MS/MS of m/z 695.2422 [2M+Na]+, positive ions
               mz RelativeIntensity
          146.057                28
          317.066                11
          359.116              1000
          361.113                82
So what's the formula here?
C15H20N4O3S
Output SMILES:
Cc1cc(S(=O)(=O)N2CCCn3ncnc32)ccc1OC(C)C
Instrument:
Bruker timsTOF Pro 2
Collision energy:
40 eV
Collision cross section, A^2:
266.9
